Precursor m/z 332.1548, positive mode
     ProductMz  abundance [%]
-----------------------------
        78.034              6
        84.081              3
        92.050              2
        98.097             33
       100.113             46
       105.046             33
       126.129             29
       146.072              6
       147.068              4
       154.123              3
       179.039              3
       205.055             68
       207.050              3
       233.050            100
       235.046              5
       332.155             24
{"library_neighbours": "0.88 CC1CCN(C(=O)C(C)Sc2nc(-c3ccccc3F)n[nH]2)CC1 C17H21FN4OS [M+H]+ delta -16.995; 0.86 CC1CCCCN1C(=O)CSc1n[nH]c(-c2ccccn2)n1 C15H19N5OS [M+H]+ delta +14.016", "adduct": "[M+H]+", "formula": "C16H21N5OS", "precursor_ion": "C16H22N5OS+", "fragments": "233.050 C10H9N4OS+, 205.055 C9H9N4S+, 154.123 C9H16NO+, 126.129 C8H16N+, 100.113 C6H14N+, 98.097 C6H12N+, 84.081 C5H10N+, 78.034 C5H4N+", "diagnostic_ions": "84.081 = tetrahydropyridinium (piperidine type)", "rdbe": "9", "smiles": "C1CC(C)CCN1C(=O)C(C)Sc1n[nH]c(-c2ccccn2)n1", "instrument": "Bruker timsTOF Pro 2", "collision_energy": "stepped 20/40/60 eV", "ccs": "183.3"}
